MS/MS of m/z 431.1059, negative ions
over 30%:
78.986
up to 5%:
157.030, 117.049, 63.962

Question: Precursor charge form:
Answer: [M+HCOO]-
Question: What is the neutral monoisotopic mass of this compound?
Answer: 386.1067
Question: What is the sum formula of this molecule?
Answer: C17H23ClN2O4S
Question: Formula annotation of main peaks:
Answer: 157.030 C10H5O2-; 78.986 CH3O2S-
Question: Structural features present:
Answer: sulfone; urea; benzene ring; piperidine; aryl chloride
Question: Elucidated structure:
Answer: CS(=O)(=O)CC1CCCCN1C(=O)NCc1cc(Cl)cc2c1OCC2
Question: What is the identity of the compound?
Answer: N-[(5-chloro-2,3-dihydro-1-benzofuran-7-yl)methyl]-2-(methanesulfonylmethyl)piperidine-1-carboxamide
Question: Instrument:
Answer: Bruker timsTOF Pro 2
Question: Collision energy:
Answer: 40 eV
Question: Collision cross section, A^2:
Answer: 196.4
